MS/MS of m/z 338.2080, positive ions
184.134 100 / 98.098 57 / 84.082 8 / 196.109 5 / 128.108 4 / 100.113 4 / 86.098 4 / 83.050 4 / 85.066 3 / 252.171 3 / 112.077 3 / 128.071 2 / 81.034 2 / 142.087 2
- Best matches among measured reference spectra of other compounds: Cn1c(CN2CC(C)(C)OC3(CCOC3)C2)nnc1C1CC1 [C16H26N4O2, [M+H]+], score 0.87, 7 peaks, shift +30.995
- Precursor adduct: [M+H]+
- Formula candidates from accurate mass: C17H27N3O4 (+1.7 ppm), C18H23N7 (-2.3 ppm), C15H29F2N3OS (+2.3 ppm); 24 CHNOPSFCl formulas within 10 ppm
- What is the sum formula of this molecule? C17H27N3O4
- Main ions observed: 184.134 C10H18NO2+, 98.098 C6H12N+, 84.082 C5H10N+
- SMILES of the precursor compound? CC1(C)CN(Cc2noc(C3CCOCC3)n2)CC2(CCOC2)O1
- MS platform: Bruker timsTOF Pro 2
- CE: 40 eV
- Collision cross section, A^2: 183.8
